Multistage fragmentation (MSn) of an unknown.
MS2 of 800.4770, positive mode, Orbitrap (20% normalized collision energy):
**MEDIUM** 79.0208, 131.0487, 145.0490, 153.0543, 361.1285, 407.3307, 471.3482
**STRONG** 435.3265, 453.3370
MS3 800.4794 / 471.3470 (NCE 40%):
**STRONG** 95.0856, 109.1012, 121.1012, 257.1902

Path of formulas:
C41H70NO14+, minus C11H23NO10 gives C30H47O4+
{"adduct": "[M+NH4]+", "formula": "C41H66O14", "class": "Lipids and lipid-like molecules > Steroids and steroid derivatives > Steroidal glycosides", "smiles": "CC(=CCCC(C)C1CC(O)C2(C)C3CCC4C(C)(C)C(OC5OCC(O)C(O)C5OC5OC(CO)C(O)C(O)C5O)CCC45CC35CC(O)C12C)C(=O)O"}
